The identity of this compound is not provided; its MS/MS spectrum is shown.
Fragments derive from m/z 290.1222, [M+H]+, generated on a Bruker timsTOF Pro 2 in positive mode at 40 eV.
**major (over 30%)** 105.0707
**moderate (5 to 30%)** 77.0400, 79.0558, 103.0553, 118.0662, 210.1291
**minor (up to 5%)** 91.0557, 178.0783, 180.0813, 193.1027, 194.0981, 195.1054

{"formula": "C16H19NO2S", "smiles": "Cc1cccc(CNc2ccccc2CS(C)(=O)=O)c1", "name": "2-(methanesulfonylmethyl)-N-[(3-methylphenyl)methyl]aniline"}
